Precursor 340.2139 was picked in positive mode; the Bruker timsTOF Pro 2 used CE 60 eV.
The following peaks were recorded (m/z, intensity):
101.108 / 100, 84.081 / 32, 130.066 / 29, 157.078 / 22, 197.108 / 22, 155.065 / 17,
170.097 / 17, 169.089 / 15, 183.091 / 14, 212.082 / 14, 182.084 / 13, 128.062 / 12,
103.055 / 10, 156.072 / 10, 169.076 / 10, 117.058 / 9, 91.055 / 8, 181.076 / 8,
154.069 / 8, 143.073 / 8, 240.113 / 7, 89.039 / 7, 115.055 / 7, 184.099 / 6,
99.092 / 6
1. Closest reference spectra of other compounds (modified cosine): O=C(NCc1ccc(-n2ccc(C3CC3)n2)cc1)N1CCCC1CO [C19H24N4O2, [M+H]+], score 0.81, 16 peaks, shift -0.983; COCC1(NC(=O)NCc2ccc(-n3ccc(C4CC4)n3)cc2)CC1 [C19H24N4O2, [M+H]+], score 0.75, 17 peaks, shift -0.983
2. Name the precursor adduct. [M+H]+
3. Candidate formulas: C19H25N5O (+2.1 ppm), C19H33NS2 (+3.5 ppm), C13H27F2N5O3 (-4.6 ppm), C16H31F2NO2S (+6.7 ppm), C16H29N5OS (-7.8 ppm); 21 CHNOPSFCl formulas within 10 ppm
4. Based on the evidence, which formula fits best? C19H25N5O
5. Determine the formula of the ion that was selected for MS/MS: C19H26N5O+
6. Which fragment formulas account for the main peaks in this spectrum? 197.108 C13H13N2+, 169.089 C12H11N+, 157.078 C10H9N2+, 101.108 C5H13N2+, 84.081 C5H10N+
7. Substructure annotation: secondary amine, urea, benzene ring, piperazine, pyrazole
8. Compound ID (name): (3R)-N-{[4-(3-cyclopropyl-1H-pyrazol-1-yl)phenyl]methyl}-3-methylpiperazine-1-carboxamide
9. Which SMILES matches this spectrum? CC1CN(C(=O)NCc2ccc(-n3ccc(C4CC4)n3)cc2)CCN1
